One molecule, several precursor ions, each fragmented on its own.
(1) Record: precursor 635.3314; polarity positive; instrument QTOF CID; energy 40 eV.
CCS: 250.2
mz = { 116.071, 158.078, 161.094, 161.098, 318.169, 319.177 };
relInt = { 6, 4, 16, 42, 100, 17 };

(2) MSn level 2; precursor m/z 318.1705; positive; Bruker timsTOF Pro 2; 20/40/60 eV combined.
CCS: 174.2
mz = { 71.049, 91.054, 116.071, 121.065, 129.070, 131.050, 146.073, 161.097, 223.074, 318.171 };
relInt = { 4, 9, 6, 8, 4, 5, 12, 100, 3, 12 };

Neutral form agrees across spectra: 317.1621 from 635.3314 as [2M+H]+, 317.1632 from 318.1705 as [M+H]+.
1. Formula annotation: C18H23NO4
2. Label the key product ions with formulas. from the [M+H]+ precursor, 161.097 C11H13O+; 146.073 C10H10O+; 121.065 C8H9O+; 116.071 C5H10NO2+; 91.054 C7H7+
3. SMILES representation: COc1ccc2c(c1)CCCC2CC(=O)N1CCC(C(=O)O)C1
